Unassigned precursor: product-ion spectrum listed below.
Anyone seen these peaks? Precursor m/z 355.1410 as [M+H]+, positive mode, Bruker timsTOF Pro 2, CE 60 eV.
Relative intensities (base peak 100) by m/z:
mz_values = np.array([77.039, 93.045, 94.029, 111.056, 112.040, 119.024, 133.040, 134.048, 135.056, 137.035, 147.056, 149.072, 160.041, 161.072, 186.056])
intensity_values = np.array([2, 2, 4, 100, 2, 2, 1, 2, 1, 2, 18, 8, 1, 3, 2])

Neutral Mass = 354.1328
Precursor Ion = C18H19N4O4+
Fragments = 161.072 C9H9N2O+; 149.072 C8H9N2O+; 147.056 C8H7N2O+; 111.056 C5H7N2O+; 94.029 C5H4NO+
Diagnostic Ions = 77.039 = phenyl
Formula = C18H18N4O4
Rdbe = 12
Groups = amide, phenol, methoxy, benzene ring, pyridine
Smiles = COc1ccc(-c2noc(CCCC(=O)Nc3ccncc3O)n2)cc1
Name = N-(3-hydroxypyridin-4-yl)-4-[3-(4-methoxyphenyl)-1,2,4-oxadiazol-5-yl]butanamide
